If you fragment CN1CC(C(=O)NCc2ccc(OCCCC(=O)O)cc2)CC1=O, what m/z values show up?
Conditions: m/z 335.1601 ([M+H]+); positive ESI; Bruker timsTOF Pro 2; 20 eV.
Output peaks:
30-100%: 107.050
5-30%: 155.082, 175.076, 193.087, 317.150, 335.161
0-5%: 87.045
Collision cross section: 170.5
